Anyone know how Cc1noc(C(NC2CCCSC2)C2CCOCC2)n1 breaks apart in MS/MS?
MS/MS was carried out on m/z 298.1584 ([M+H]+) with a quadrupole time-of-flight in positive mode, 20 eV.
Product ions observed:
101.0423 = 100 C5H9S+
103.0383 = 6
214.1256 = 8 C11H20NOS+
Collision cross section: 167.1
